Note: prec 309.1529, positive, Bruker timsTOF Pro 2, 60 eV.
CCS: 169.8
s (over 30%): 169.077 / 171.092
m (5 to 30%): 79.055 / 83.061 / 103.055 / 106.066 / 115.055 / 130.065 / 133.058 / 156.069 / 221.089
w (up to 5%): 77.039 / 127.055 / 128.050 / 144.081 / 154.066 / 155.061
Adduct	[M+H]+
Formula	C15H18F2N4O
Smiles	CCNC(=O)NC(Cc1nccn1C(F)F)c1ccccc1
Name	1-{2-[1-(difluoromethyl)-1H-imidazol-2-yl]-1-phenylethyl}-3-ethylurea
